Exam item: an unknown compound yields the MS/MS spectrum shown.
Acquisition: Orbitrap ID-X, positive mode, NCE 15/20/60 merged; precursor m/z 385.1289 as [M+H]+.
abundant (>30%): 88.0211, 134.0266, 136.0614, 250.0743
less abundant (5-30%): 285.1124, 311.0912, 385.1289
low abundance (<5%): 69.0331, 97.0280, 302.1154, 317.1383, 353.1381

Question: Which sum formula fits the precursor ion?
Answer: C14H21N6O5S+
Question: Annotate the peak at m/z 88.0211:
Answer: C3H6NS+
Question: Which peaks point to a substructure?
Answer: 136.0614 = protonated adenine
Question: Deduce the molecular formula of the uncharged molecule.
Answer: C14H20N6O5S
Question: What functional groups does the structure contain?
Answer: carboxylic acid, alcohol, primary amine, thioether, imidazole, pyrimidine
Question: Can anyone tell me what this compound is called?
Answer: S-adenosylhomocysteine
Question: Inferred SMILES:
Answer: Nc1ncnc2c1ncn2C1OC(CSCCC(N)C(=O)O)C(O)C1O
